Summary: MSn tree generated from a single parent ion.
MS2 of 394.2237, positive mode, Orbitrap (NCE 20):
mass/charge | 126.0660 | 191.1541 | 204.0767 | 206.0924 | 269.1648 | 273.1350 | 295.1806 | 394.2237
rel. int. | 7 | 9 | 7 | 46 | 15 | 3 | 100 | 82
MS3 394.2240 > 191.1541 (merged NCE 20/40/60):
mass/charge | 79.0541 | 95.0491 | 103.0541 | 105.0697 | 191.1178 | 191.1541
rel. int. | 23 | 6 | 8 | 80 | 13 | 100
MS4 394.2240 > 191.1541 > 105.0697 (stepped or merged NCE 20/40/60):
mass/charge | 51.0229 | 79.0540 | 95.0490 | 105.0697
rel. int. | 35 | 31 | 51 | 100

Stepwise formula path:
C22H28N5O2+ -(C10H9N3O2)-> C12H19N2+ -(C4H10N2)-> C8H9+
Question: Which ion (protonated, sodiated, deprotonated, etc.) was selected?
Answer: [M+H]+
Question: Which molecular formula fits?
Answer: C22H27N5O2
Question: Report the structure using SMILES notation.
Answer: O=c1cc2nc(C)c(CC(=O)N3CCN(CCc4ccccc4)CC3)c(C)n2[nH]1
